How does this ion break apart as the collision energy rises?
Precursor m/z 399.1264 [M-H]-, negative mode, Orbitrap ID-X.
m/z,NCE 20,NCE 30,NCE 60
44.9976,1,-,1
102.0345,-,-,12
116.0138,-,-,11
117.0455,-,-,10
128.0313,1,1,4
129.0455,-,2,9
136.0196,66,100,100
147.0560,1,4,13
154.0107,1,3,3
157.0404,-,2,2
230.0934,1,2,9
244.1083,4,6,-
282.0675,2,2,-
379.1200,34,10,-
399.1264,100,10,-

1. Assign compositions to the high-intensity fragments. 379.1200 C20H16FN4O3-; 147.0560 C8H7N2O-; 117.0455 C7H5N2-; 116.0138 C7H2NO-; 102.0345 C7H4N-
2. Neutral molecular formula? C20H18F2N4O3
3. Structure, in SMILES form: O=C(Cn1nc(C(=O)N2CCOCC2)c2ccccc21)Nc1ccc(F)cc1F
4. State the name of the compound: N-(2,4-DIFLUOROPHENYL)-2-[3-(MORPHOLINE-4-CARBONYL)-1H-INDAZOL-1-YL]ACETAMIDE
